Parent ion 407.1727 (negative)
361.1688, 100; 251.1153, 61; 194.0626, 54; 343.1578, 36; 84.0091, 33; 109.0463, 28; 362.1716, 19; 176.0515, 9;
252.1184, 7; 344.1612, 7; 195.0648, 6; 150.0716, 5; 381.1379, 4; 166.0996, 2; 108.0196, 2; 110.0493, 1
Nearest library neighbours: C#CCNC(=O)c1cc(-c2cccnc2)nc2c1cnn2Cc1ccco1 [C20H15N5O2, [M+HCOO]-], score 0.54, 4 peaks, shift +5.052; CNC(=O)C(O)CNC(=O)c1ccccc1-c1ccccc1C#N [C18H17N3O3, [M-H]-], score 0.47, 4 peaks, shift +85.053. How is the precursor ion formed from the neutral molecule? [M+HCOO]-. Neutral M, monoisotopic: 362.1754. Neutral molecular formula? C18H23FN4O3. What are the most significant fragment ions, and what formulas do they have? 361.1688 C18H22FN4O3-; 343.1578 C18H20FN4O2-; 251.1153 C11H15N4O3-; 194.0626 C10H9FNO2-; 176.0515 C10H7FNO-; 150.0716 C9H9FN-; 109.0463 C7H6F-; 84.0091 C3H2NO2-. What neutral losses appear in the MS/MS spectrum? CH2O2 (formic acid from the adduct) to 361.1688. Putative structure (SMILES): O=C(NCC(O)Cc1cccc(F)c1)Nc1cnn(CC2CCCO2)c1. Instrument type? Bruker timsTOF Pro 2. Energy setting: stepped 20/40/60 eV. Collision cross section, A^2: 203.6.
